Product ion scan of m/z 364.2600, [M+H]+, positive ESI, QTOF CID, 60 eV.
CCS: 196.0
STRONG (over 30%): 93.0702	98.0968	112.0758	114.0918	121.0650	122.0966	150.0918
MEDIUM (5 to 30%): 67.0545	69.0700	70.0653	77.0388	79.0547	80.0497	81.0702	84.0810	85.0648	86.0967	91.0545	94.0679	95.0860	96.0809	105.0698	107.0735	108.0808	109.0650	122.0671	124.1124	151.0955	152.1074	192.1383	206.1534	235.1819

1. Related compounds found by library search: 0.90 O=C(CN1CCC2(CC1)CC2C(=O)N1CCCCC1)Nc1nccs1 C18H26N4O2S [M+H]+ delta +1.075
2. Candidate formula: C20H33N3O3
3. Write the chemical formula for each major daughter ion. 150.0918 C9H12NO+; 121.0650 C8H9O+; 114.0918 C6H12NO+; 112.0758 C6H10NO+; 98.0968 C6H12N+
4. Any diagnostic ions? 84.0810 = tetrahydropyridinium (piperidine type)
5. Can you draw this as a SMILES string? C12(CCN(CC(=O)NCC3CCCO3)CC1)CC2C(=O)N1CCCCC1
